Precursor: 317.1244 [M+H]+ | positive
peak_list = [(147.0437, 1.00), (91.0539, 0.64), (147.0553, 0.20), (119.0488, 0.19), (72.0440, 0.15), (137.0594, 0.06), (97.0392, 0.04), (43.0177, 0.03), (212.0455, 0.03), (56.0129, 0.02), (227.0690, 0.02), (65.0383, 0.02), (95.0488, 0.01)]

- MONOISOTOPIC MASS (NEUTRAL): 316.1172
- what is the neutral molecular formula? C15H16N4O4
- Which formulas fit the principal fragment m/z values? 147.0437 C9H7O2+, 119.0488 C8H7O+, 91.0539 C7H7+
- Structure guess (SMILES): COc1nc(CNC(=O)c2ccc(C(C)=O)cc2)nc(OC)n1
- Which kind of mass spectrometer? Orbitrap ID-X
- CE: NCE 60
